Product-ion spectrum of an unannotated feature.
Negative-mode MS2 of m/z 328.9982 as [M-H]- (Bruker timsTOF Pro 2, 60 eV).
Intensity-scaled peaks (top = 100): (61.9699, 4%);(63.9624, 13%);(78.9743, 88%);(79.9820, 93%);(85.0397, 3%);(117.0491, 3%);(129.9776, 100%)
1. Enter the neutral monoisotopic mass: 330.0053
2. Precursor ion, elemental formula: C10H9ClF3N2O3S-
3. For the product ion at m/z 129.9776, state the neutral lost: C9H7ClFNO
4. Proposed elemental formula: C10H10ClF3N2O3S
5. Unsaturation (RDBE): 5
6. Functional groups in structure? amide; sulfonamide; benzene ring; aryl fluoride; aryl chloride
7. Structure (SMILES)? O=C(NCCNS(=O)(=O)C(F)F)c1cccc(F)c1Cl
